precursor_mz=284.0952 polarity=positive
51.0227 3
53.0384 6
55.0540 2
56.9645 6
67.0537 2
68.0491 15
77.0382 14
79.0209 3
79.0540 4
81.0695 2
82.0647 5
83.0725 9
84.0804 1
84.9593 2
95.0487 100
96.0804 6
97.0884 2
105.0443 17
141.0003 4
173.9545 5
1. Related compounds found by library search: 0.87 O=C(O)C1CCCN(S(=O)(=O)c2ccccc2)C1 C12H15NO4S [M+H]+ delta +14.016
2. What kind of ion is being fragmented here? [M+H]+
3. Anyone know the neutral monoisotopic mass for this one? 283.0878
4. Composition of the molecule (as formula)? C13H17NO4S
5. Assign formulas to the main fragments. 141.0003 C6H5O2S+, 96.0804 C6H10N+, 95.0487 C6H7O+, 83.0725 C5H9N+, 82.0647 C5H8N+, 77.0382 C6H5+, 68.0491 C4H6N+, 53.0384 C4H5+
6. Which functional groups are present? carboxylic acid, sulfonamide, benzene ring, piperidine
7. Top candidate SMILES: O=C(O)CC1CCCN(S(=O)(=O)c2ccccc2)C1
8. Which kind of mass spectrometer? Orbitrap ID-X
9. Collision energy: 60% (normalized)
